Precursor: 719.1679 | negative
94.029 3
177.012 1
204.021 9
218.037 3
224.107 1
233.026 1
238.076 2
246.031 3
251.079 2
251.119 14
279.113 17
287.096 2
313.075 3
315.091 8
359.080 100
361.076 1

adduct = [2M-H]-
formula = C18H17ClN2O4
smiles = CC(C(=O)O)N(C(=O)c1ccc(Oc2ccncc2)c(Cl)c1)C1CC1
name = 2-{1-[3-chloro-4-(pyridin-4-yloxy)phenyl]-N-cyclopropylformamido}propanoic acid
instrument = Bruker timsTOF Pro 2
collision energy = 20/40/60 eV combined
ccs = 277.9
